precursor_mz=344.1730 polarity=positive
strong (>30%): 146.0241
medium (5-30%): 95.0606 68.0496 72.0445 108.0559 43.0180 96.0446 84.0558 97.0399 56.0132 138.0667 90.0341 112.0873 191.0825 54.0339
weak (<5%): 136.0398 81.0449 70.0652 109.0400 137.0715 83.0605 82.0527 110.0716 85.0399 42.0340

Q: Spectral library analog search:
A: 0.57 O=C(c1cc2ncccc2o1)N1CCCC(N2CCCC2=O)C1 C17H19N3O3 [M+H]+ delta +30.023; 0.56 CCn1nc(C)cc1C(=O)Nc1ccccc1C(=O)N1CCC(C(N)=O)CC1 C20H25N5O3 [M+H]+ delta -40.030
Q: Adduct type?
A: [M+H]+
Q: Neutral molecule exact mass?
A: 343.1644
Q: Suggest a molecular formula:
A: C17H21N5O3
Q: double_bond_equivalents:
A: 10
Q: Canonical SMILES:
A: Cc1nc(C2CCN(C(=O)Nc3ccc(C(=O)N(C)C)cc3)C2)no1
Q: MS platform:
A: Orbitrap ID-X
Q: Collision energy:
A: NCE 60
